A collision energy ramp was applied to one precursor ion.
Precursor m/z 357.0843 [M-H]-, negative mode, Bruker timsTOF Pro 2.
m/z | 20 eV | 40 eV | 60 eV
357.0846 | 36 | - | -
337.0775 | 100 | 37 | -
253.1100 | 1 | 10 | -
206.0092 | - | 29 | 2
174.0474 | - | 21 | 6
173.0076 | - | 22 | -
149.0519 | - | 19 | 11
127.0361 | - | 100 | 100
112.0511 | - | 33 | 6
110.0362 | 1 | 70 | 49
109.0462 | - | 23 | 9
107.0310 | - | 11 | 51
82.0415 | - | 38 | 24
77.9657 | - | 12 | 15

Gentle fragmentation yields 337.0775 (C14H14FN4O3S-) as the main ion, while stronger fragmentation makes 127.0361 (C7H5F2-) the main ion.
1. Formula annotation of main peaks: 337.0775 C14H14FN4O3S-, 206.0092 C7H6F2NO2S-, 173.0076 C7H6FO2S-, 127.0361 C7H5F2-, 112.0511 C4H6N3O-, 110.0362 C4H4N3O-, 109.0462 C7H6F-, 82.0415 C3H4N3-
2. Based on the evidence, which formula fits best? C14H16F2N4O3S
3. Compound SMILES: Cc1n[nH]c(C2OCCC2NS(=O)(=O)c2ccc(C)c(F)c2F)n1
